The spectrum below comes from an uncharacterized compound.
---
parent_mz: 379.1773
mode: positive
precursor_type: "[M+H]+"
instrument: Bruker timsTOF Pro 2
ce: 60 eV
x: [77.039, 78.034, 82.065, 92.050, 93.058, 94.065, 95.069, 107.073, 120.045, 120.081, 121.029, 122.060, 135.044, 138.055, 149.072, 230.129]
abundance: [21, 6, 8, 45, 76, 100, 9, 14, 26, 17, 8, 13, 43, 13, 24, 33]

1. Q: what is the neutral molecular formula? C21H22N4O3
2. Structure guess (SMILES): COc1ccccc1-c1nc(C2CCN(C(=O)c3ccnc(C)c3)CC2)no1
